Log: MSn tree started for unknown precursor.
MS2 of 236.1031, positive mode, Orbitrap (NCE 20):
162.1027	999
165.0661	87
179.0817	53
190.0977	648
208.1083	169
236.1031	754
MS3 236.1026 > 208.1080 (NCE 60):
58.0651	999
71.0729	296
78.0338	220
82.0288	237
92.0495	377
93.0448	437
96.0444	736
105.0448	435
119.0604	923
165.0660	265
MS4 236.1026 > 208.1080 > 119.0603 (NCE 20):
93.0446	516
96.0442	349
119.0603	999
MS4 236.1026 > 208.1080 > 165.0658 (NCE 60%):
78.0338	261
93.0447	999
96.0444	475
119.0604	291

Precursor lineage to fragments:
C11H14N3O3+ -(CO)-> C10H14N3O2+ -(C3H7NO2)-> C7H7N2+
C11H14N3O3+ -(CO)-> C10H14N3O2+ -(C2H5N)-> C8H9N2O2+
- Note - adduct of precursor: [M+H]+
- Give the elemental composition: C11H13N3O3
- Deduced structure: CN1CCN(c2cccc(C(=O)O)n2)CC1=O
